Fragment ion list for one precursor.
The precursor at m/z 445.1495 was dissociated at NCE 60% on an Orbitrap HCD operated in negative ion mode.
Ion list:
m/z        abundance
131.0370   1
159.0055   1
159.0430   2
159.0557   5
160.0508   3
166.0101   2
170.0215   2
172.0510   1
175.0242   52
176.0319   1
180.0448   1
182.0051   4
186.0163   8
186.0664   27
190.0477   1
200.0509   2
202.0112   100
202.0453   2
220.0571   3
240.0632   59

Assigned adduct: [M-H]-. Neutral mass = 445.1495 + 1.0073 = 446.1568 Da.
Accurate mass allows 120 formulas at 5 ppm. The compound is C22H21F3N4O3 (+0.5 ppm, 13 rings plus double bonds).
Assign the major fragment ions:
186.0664 C10H8N3O-, loss of C12H12F3NO2
182.0051 C8H2F2NO2-, loss of C14H18FN3O
160.0508 C8H6N3O-, loss of C14H14F3NO2
159.0557 C9H7N2O-, loss of C13H13F3N2O2
Candidate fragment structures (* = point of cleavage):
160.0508 *N(*)c1ccc(-c2ccco2)nn1
Assigned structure c1coc(-c2ccc(N3CCCC(C(=O)Nc4cc(C(F)(F)F)ccc4OC)C3)nn2)c1; molecular formula C22H21F3N4O3.
